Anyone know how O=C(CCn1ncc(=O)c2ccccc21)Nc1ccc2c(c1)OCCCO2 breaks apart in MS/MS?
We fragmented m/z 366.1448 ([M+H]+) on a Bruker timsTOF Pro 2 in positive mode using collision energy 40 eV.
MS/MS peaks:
132.045 32
136.040 7
147.056 42
159.056 65
164.071 100
178.087 31
192.066 8
220.097 33
CCS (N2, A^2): 189.1
